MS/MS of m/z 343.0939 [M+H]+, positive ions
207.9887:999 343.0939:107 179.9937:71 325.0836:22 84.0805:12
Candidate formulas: C18H18N2OS2 (+1.7 ppm), C11H16F2N2O8 (-2.5 ppm), C8H16F5N4O3P (-4.1 ppm); 50 CHNOPSFCl formulas within 5 ppm. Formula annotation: C18H18N2OS2. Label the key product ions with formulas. 207.9887 C9H6NOS2+; 179.9937 C8H6NS2+. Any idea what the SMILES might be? CCc1cccc(C)c1NC(=O)CSc1nc2ccccc2s1. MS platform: Orbitrap ID-X. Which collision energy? NCE 20%.
